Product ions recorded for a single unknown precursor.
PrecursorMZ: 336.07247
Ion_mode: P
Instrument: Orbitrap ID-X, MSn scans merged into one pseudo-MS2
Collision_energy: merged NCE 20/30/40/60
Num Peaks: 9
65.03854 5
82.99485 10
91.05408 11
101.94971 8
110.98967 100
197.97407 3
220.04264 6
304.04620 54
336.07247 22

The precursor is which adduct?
[M+H]+
Which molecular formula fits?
C16H17NO3S2
Can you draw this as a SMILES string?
COC(=O)c1c(NC(=O)c2cccs2)sc2c1CCC(C)C2
